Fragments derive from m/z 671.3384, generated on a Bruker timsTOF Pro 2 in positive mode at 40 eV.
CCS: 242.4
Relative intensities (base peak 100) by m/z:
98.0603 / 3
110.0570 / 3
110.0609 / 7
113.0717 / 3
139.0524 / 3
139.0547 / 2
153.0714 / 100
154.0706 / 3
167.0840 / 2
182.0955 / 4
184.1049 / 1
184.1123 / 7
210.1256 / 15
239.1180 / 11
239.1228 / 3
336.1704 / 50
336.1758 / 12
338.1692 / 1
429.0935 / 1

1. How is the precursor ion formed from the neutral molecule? [2M+H]+
2. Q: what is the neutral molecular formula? C17H22FN3O3
3. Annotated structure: CC(NC(=O)N(C)Cc1c(C)noc1C)c1ccc(OC)c(F)c1
